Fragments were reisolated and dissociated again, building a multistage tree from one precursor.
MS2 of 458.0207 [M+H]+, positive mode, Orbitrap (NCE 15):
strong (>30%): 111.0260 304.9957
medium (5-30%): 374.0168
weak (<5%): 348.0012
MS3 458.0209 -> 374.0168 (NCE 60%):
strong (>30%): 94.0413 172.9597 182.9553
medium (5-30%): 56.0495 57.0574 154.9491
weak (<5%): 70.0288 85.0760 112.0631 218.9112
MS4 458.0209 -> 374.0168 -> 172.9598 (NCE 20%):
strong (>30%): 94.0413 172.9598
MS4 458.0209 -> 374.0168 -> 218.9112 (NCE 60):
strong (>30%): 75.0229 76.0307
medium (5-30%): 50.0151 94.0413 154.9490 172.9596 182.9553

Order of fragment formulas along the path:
C17H21BrN3O3S2+ -(C4H4S)-> C13H17BrN3O3S+ -(C7H13N3O)-> C6H4BrO2S+
1. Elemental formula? C17H20BrN3O3S2
2. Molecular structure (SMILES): CC(NC(=O)N1CCN(S(=O)(=O)c2cccc(Br)c2)CC1)c1cccs1
